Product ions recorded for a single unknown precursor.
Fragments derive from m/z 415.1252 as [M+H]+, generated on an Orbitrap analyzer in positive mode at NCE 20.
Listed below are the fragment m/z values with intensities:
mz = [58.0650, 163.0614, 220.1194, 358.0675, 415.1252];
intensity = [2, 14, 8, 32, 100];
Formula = C17H18ClF3N6O
Smiles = c1cc(Cl)c(C(F)(F)F)cc1NC(=O)Nc1cnc(N2CCN(C)CC2)nc1
